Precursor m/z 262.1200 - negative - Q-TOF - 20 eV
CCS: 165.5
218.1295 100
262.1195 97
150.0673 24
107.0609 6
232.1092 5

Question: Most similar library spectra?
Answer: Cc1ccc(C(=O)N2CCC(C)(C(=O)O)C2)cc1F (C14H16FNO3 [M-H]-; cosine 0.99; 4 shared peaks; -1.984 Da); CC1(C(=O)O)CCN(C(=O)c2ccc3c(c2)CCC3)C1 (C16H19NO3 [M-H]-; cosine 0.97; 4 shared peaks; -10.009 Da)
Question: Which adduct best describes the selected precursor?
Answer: [M-H]-
Question: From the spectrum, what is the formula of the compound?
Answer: C13H17N3O3
Question: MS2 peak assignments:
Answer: 232.1092 C12H14N3O2-; 218.1295 C12H16N3O-; 150.0673 C7H8N3O-; 107.0609 C6H7N2-
Question: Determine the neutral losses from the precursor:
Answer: CH2O (formaldehyde) to 232.1092, CO2 (carbon dioxide) to 218.1295
Question: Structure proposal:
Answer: CC1(C(=O)O)CCN(C(=O)c2cc(C3CC3)[nH]n2)C1
